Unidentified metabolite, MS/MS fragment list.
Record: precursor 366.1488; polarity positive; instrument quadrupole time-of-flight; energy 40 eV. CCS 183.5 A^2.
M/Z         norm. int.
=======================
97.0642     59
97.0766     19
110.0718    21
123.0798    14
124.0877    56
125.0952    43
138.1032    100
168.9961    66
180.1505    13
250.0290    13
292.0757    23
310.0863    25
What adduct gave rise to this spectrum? [M+H]+. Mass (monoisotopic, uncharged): 365.1409. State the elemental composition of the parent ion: C17H24N3O4S+. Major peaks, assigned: 310.0863 C13H16N3O4S+, 292.0757 C13H14N3O3S+, 168.9961 C7H5O3S+, 138.1032 C7H12N3+, 124.0877 C6H10N3+. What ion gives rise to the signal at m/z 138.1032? C7H12N3+. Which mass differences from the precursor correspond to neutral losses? C4H8 (butene) to 310.0863. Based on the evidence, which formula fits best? C17H23N3O4S. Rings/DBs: 8. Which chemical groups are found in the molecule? carboxylic acid, sulfonamide, benzene ring, pyrazole. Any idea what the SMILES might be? CC(C)Cn1ncc(NS(=O)(=O)c2cccc(C(=O)O)c2)c1C(C)C. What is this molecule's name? 3-{[1-(2-methylpropyl)-5-(propan-2-yl)-1H-pyrazol-4-yl]sulfamoyl}benzoic acid.
